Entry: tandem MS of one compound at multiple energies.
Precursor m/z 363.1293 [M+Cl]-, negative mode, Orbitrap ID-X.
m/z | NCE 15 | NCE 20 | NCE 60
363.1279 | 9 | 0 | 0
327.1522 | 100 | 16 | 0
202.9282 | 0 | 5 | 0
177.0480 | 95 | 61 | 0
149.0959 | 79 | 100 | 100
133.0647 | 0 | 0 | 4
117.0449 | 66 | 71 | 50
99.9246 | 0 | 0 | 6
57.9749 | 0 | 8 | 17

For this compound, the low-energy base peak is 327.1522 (C19H23N2OS-) and the high-energy base peak is 149.0959 (C10H13O-).
Annotate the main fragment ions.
327.1522 C19H23N2OS-; 149.0959 C10H13O-; 57.9749 CNS-
Top-ranked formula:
C19H24N2OS
Can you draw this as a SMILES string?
CC(C)(C)c1ccc(OCCNC(=S)Nc2ccccc2)cc1
